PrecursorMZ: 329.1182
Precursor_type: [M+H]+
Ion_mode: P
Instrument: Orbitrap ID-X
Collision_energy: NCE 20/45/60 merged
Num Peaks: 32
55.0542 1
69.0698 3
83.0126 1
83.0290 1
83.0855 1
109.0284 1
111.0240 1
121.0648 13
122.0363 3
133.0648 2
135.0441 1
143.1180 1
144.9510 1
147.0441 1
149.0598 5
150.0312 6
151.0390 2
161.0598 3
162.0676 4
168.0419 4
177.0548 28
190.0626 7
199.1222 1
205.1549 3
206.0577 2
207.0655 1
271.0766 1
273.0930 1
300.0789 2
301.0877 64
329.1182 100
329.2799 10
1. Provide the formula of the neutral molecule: C19H17FO4
2. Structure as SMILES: CCOc1ccc2c(=O)c(Oc3ccc(F)cc3)c(C)oc2c1C
